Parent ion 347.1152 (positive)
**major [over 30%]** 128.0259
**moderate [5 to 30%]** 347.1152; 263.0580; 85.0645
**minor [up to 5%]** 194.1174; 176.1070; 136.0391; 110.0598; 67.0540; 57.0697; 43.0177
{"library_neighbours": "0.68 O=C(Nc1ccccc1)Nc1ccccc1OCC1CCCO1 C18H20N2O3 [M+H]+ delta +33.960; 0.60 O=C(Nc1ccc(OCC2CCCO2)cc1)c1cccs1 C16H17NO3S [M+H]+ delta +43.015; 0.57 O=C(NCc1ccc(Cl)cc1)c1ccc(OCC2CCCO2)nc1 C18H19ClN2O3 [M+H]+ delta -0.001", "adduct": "[M+H]+", "formula": "C18H19ClN2O3", "rdbe": "10", "smiles": "O=C(Nc1ccc(Cl)cc1)Nc1cccc(OCC2CCCO2)c1", "instrument": "Orbitrap ID-X", "collision_energy": "NCE 20%"}
